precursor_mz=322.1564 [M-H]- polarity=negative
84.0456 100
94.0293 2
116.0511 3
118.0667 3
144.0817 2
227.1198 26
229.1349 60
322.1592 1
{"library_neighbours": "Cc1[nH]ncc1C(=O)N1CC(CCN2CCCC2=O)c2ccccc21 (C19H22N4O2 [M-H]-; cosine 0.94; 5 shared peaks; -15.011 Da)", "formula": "C19H21N3O2", "precursor_ion": "C19H20N3O2-", "fragments": "229.1349 C14H17N2O-; 227.1198 C14H15N2O-; 116.0511 C8H6N-; 84.0456 C4H6NO-", "smiles": "c1[nH]ccc1C(=O)N1CC(CCN2CCCC2=O)c2ccccc21", "instrument": "Bruker timsTOF Pro 2", "collision_energy": "40 eV", "ccs": "175.1"}
